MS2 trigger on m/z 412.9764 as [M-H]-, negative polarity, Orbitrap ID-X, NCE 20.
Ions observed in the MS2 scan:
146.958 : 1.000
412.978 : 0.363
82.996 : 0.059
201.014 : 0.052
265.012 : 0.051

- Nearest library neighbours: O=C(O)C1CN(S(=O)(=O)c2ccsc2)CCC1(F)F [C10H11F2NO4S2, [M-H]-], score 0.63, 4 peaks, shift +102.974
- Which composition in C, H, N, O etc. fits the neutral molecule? C15H14N2O4S4
- How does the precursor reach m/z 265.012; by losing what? C4H4O2S2
- Functional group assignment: aniline nitrogen; sulfonamide; benzene ring; thiophene
- Resolved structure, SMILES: Cc1cccc(NS(=O)(=O)c2cccs2)c1NS(=O)(=O)c1cccs1
